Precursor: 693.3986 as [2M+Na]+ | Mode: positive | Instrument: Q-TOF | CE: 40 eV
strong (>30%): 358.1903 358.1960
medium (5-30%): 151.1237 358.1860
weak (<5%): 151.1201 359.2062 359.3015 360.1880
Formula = C18H29N3OS
Smiles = CCSc1ccc(C(C)NC(=O)N2CCC(CN(C)C)C2)cc1
